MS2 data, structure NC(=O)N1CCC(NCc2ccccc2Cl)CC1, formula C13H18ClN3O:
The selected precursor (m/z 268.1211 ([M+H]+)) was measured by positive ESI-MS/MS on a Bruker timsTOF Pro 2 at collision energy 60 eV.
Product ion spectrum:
high (>30%): [125.016 [C7H6Cl+] / 89.039 [C7H5+]]
mid (5-30%): [99.000]
low (<5%): [84.082 [C5H10N+]]
Ion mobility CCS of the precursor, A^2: 157.3
